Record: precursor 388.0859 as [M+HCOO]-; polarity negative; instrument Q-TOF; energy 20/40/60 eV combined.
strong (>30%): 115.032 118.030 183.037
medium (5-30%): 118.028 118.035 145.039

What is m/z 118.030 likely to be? C7H4NO-. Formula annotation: C16H11F2N5O2. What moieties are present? nitrile; benzene ring. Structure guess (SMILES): N#Cc1ccccc1OCc1nnnn1-c1ccc(OC(F)F)cc1. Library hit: 2-({1-[4-(difluoromethoxy)phenyl]-1H-1,2,3,4-tetrazol-5-yl}methoxy)benzonitrile.
